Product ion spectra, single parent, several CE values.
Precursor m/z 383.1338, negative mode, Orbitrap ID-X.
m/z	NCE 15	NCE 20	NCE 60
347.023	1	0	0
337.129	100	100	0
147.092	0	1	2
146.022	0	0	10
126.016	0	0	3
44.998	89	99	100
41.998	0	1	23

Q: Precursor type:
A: [M+HCOO]-
Q: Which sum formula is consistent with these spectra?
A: C16H17F3N4O
Q: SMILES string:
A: O=C(c1ncccc1C(F)(F)F)N1CCC(Cc2ncc[nH]2)CC1
